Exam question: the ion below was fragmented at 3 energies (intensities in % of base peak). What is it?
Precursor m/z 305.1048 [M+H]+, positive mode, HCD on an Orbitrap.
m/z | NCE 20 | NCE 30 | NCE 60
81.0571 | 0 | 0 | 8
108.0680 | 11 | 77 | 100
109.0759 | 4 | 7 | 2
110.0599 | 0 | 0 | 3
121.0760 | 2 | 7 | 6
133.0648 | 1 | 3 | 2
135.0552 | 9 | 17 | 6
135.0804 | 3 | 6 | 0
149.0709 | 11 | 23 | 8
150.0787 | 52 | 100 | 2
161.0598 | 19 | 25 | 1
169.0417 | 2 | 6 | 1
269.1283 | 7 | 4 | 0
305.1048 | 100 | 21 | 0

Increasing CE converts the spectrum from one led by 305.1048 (C16H18ClN2O2+) to one led by 108.0680 (C6H8N2+).
- Which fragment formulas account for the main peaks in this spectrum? 161.0598 C10H9O2+; 150.0787 C8H10N2O+; 149.0709 C8H9N2O+; 135.0552 C7H7N2O+; 108.0680 C6H8N2+
- Based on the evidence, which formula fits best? C16H17ClN2O2
- SMILES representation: Cc1cc(C)c(OCC(=O)Nc2cccc(C)n2)c(Cl)c1
